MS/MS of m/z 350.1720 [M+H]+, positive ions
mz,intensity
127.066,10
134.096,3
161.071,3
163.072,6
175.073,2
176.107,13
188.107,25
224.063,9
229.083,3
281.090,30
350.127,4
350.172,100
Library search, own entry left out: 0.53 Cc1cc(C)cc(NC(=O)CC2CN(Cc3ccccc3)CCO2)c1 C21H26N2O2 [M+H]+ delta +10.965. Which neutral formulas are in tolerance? C18H27N3S2 (+0.2 ppm), C10H23N9O3S (+0.8 ppm), C18H19N7O (-1.1 ppm), C12H24ClF4N5 (-2.6 ppm), C20H28ClNS (+4.7 ppm); 24 CHNOPSFCl formulas within 5 ppm. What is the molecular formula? C18H19N7O. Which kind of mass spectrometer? Orbitrap ID-X. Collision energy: NCE 20.
